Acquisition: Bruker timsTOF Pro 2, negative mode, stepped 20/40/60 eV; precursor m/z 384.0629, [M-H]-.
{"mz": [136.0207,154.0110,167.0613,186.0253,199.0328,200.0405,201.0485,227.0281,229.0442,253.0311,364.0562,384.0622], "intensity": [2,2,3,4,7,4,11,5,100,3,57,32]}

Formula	C19H13F2N3O2S
Smiles	n1c(-c2ccco2)nc(C)c2c(C)c(C(=O)Nc3ccc(F)cc3F)sc12
Name	N-(2,4-difluorophenyl)-2-(furan-2-yl)-4,5-dimethylthieno[2,3-d]pyrimidine-6-carboxamide
